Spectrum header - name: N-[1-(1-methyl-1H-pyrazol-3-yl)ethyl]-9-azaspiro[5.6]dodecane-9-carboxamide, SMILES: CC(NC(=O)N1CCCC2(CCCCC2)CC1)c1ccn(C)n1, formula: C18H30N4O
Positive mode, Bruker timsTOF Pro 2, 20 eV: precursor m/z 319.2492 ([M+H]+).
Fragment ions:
109.077:86 152.082:5 168.175:13 194.154:5 211.181:100 319.250:35
